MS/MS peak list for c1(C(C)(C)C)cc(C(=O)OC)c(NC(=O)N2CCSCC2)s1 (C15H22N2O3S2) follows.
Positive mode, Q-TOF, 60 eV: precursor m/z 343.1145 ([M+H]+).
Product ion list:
70.029: 44 (C3H4NO+) | 76.022: 9 (C2H6NS+) | 87.027: 25 (C4H7S+) | 102.001: 10 (C3H4NOS+) | 104.053: 23 (C4H10NS+) | 130.032: 28 (C5H8NOS+) | 136.021: 8 | 137.030: 24 | 151.981: 21 (C6H2NO2S+) | 152.054: 9 (C8H10NS+) | 165.025: 71 | 208.043: 100 (C10H10NO2S+)
CCS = 184.8
